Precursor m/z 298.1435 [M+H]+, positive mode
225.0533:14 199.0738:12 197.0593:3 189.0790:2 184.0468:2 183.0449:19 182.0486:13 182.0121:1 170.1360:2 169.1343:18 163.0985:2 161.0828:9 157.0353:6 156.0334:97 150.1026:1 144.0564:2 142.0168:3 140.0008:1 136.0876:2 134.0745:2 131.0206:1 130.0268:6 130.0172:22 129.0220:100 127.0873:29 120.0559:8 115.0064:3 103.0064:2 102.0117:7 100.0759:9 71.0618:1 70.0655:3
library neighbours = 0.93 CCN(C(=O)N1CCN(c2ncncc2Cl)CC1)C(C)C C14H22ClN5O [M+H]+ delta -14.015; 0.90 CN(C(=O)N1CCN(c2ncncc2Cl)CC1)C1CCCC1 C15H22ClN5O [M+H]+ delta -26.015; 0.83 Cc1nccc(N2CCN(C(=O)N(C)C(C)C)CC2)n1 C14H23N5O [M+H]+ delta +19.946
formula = C13H20ClN5O
fragments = 183.0449 C7H8ClN4+, 169.1343 C9H17N2O+, 156.0334 C6H7ClN3+, 130.0172 C4H5ClN3+, 127.0873 C6H11N2O+
groups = urea; piperazine; pyrimidine; aryl chloride
smiles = CC(C)N(C)C(=O)N1CCN(c2ncncc2Cl)CC1
instrument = Bruker timsTOF Pro 2
collision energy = 40 eV
ccs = 168.2
